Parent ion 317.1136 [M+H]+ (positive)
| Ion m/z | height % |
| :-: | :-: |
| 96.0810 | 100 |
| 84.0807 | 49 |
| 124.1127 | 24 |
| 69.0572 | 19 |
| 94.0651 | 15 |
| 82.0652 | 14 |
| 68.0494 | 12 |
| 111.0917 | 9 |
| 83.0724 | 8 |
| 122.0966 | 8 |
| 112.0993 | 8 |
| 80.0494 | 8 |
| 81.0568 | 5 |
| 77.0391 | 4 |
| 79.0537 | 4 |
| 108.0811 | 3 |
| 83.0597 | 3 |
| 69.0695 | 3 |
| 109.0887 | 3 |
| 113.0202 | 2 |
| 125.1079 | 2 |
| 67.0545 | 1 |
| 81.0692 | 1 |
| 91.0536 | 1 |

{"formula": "C14H18F2N2O2S", "precursor_ion": "C14H19F2N2O2S+", "fragments": "124.1127 C8H14N+; 96.0810 C6H10N+; 94.0651 C6H8N+; 84.0807 C5H10N+; 69.0572 C4H7N+", "diagnostic_ions": "84.0807 = tetrahydropyridinium (piperidine type)", "rdbe": "6", "groups": "tertiary amine; sulfonamide; benzene ring; piperidine; pyrrolidine; aryl fluoride", "smiles": "O=S(=O)(NC1CCN2CCCCC12)c1cc(F)cc(F)c1", "instrument": "Bruker timsTOF Pro 2", "collision_energy": "60 eV", "ccs": "168.7"}
